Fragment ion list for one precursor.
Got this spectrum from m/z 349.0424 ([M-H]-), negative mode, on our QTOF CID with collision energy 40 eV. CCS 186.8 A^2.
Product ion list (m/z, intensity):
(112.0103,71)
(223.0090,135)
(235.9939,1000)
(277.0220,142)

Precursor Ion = C16H14ClN2O3S-
Fragments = 277.0220 C13H10ClN2OS-; 112.0103 C4H4N2S-
Formula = C16H15ClN2O3S
Rdbe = 10
Groups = carboxylic acid, amide, benzene ring, thiazole, aryl chloride
Smiles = O=C(O)c1csc(CNC(=O)C2(c3cccc(Cl)c3)CCC2)n1
